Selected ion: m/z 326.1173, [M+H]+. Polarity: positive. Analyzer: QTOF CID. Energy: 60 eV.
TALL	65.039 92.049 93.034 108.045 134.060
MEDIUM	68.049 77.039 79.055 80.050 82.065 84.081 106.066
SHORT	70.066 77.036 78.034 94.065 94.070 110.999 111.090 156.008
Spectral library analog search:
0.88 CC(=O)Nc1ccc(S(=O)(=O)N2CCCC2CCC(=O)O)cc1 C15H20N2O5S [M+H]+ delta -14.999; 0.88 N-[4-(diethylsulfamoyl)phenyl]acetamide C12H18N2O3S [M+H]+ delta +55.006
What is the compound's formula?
C14H19N3O4S
Can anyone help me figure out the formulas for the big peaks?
134.060 C8H8NO+, 108.045 C6H6NO+, 92.049 C6H6N+
Functional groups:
amide; sulfonamide; benzene ring; piperidine
What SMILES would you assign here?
CC(=O)Nc1ccc(S(=O)(=O)N2CCC(C(N)=O)CC2)cc1
